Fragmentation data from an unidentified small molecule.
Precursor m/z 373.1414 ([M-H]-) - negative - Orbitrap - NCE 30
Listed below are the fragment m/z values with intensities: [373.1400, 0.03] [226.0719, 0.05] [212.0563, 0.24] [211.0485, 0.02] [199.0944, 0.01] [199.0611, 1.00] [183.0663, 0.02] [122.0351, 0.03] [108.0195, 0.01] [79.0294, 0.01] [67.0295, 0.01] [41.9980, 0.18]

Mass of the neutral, [M-H]- basis: 373.1414 + 1.0073 = 374.1487 Da
Considering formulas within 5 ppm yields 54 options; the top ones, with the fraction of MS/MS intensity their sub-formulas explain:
C16H23FN2O7 -0.7 ppm, 96%
C20H18N6O2 -1.2 ppm, 99%
C17H27FN2O2S2 -3.0 ppm, 96%
C13H24F2N2O8 -3.7 ppm, 96%
With C20H18N6O2, the peak at m/z 122.0351 becomes C5H4N3O-; with C16H23FN2O7 it stays unassigned.
The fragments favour C20H18N6O2 (-1.2 ppm; RDBE 15).
Assign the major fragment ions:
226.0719 C11H8N5O-, loss of C9H9NO
212.0563 C10H6N5O-, loss of C10H11NO
122.0351 C5H4N3O-, loss of C15H13N3O
41.9980 CNO-, loss of C19H17N5O; cyanate
The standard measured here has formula C20H18N6O2 and structure Cc1ccc(C)c(NC(=O)Cn2cnc(-c3noc(-c4ccncc4)n3)c2)c1.
